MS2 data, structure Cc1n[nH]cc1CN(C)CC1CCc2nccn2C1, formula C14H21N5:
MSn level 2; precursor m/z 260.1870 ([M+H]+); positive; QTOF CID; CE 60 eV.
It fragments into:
66.034  5 <C4H4N+>; 68.050  14 <C4H6N+>; 81.045  3 <C4H5N2+>; 95.061  100 <C5H7N2+>; 121.076  8 <C7H9N2+>
